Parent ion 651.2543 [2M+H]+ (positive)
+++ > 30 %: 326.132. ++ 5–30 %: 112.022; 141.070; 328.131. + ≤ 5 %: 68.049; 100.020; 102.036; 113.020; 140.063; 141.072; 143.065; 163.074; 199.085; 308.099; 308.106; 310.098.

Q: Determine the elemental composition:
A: C18H19N3OS
Q: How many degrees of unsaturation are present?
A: 11
Q: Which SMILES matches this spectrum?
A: Cc1ncc(CN(C)C(=O)NCc2ccc3ccccc3c2)s1
Q: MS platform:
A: Bruker timsTOF Pro 2
Q: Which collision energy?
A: stepped 20/40/60 eV
